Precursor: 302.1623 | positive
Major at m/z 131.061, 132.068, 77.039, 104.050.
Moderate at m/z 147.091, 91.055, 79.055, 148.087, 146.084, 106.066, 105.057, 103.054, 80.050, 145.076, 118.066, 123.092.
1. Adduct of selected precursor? [M+H]+
2. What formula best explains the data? C15H19N5O2
3. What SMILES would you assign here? Cc1nn(C)c(C)c1-c1cc(C(=O)NC2C3COCC32)[nH]n1
4. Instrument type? Bruker timsTOF Pro 2
5. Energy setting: 60 eV
6. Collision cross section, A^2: 183.3
